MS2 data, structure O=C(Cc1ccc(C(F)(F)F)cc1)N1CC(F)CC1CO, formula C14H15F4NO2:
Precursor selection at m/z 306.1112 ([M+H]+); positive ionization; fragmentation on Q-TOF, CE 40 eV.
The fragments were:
80.050 [27], 82.066 [174], 100.076 [28], 102.072 [493], 109.045 [60], 120.082 [246], 159.042 [999], 288.101 [36]
